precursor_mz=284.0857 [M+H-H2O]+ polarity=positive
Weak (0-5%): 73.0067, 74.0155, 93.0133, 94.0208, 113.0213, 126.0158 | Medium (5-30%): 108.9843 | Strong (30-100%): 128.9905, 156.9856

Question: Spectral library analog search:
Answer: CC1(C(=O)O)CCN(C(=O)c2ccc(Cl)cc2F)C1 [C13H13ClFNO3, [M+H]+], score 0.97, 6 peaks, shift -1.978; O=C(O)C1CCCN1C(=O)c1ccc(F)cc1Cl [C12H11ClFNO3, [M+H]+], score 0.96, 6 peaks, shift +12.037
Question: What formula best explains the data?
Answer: C14H17ClFNO3
Question: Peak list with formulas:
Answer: 156.9856 C7H3ClFO+, 128.9905 C6H3ClF+, 108.9843 C6H2Cl+
Question: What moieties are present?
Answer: carboxylic acid; amide; benzene ring; aryl fluoride; aryl chloride
Question: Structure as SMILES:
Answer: CCC(CC)(CNC(=O)c1cc(Cl)ccc1F)C(=O)O
Question: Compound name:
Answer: 2-{[(5-chloro-2-fluorophenyl)formamido]methyl}-2-ethylbutanoic acid
Question: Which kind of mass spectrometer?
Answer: Bruker timsTOF Pro 2
Question: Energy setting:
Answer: 60 eV
Question: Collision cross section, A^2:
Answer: 165.4
